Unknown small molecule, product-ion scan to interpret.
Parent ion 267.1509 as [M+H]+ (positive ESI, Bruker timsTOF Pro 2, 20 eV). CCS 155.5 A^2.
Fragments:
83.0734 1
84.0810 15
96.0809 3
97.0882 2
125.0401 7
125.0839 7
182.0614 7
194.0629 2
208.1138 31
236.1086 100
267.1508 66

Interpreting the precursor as [M+H]+ gives M = 267.1509 - 1.0073, i.e. 266.1436 Da.
12 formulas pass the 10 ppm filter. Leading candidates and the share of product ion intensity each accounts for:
C14H19FN2O2 +2.1 ppm, 98%
C9H20ClFN6 +5.3 ppm, 94%
C17H18N2O +6.4 ppm, 76%
Fragment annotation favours C14H19FN2O2, with a +2.1 ppm error and RDBE of 6.
Assign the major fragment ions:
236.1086 C13H15FNO2+, loss of methylamine (CH5N)
208.1138 C12H15FNO+, loss of C2H5NO
182.0614 C9H9FNO2+, loss of C5H11N
125.0839 C7H11NO+, loss of C7H9FNO
125.0401 C7H6FO+, loss of C7H14N2O
96.0809 C6H10N+, loss of C8H10FNO2
84.0810 C5H10N+, loss of C9H10FNO2; tetrahydropyridinium (piperidine type)
Fragment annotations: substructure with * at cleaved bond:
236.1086 *C1CCCN(C(=O)COc2cccc(F)c2)C1
125.0839 *CC(=O)N1CCCC(*)C1
125.0401 *COc1cccc(F)c1
96.0809 *CCCC(C*)NC
Note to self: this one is CNC1CCCN(C(=O)COc2cccc(F)c2)C1, C14H19FN2O2.
